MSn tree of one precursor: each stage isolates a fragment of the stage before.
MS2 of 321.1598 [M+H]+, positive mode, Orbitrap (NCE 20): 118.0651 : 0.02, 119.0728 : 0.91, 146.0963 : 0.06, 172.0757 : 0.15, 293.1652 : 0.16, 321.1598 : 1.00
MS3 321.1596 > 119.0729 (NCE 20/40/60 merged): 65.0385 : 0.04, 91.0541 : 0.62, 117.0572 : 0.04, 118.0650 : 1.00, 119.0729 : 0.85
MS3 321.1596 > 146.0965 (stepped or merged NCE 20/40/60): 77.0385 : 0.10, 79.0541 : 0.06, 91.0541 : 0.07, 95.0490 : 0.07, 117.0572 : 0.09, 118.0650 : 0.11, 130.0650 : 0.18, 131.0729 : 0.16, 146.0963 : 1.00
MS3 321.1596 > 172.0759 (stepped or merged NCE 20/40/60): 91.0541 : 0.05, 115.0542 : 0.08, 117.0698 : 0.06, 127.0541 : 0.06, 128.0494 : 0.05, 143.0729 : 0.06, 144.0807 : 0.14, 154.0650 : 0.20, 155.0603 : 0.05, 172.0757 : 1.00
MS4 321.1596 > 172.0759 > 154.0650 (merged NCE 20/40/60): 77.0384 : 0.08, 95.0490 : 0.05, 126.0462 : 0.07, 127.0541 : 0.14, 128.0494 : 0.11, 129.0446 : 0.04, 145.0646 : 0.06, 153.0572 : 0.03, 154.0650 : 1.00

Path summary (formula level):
C20H21N2O2+ -(C12H12NO2)-> C8H9N+
C20H21N2O2+ -(C10H9NO2)-> C10H12N+
C20H21N2O2+ -(C9H11NO)-> C11H10NO+ -(H2O)-> C11H8N+
Question: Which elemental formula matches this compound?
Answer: C20H20N2O2
Question: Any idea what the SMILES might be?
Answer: c1cccc2c1CCN2C1CC(=O)N(c2ccccc2CC)C1=O
Question: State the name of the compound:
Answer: 3-(2,3-dihydro-1H-indol-1-yl)-1-(2-ethylphenyl)pyrrolidine-2,5-dione
